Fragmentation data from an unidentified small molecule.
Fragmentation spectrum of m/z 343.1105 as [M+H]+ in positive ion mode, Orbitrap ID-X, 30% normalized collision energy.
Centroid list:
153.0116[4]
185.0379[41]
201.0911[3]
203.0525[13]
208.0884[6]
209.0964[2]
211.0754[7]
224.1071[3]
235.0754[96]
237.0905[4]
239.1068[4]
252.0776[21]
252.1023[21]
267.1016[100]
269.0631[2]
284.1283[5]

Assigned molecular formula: C18H18N2O3S
Which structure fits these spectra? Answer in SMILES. COC(=O)C1=C(C)NC(=S)NC1c1ccc(OC)c2ccccc12
Known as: methyl 4-(4-methoxy-1-naphthyl)-6-methyl-2-thioxo-1,2,3,4-tetrahydro-5-pyrimidinecarboxylate
